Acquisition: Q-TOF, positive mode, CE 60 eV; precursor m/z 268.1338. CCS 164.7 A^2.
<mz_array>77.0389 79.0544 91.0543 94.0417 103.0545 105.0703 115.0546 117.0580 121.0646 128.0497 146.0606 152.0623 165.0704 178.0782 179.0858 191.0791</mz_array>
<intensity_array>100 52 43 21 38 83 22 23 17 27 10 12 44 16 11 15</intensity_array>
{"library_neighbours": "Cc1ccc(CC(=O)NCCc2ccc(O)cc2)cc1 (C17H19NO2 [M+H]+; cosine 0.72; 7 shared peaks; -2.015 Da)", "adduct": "[M+H]+", "neutral_mass": "267.1259", "candidate_formulas": "C10H17N7S (-0.3 ppm), C8H19FN5O2P (+1.8 ppm), C17H17NO2 (+2.2 ppm), C7H18FN7OS (-4.6 ppm), C12H17F4NO (+7.1 ppm); 16 CHNOPSFCl formulas within 10 ppm", "formula": "C17H17NO2", "fragments": "128.0497 C9H6N+, 117.0580 C8H7N+, 115.0546 C9H7+, 105.0703 C8H9+, 103.0545 C8H7+, 91.0543 C7H7+, 79.0544 C6H7+, 77.0389 C6H5+", "smiles": "c12ccccc1C(C(=O)NCc1cccc(OC)c1)C2", "name": "N-[(3-methoxyphenyl)methyl]bicyclo[4.2.0]octa-1,3,5-triene-7-carboxamide"}
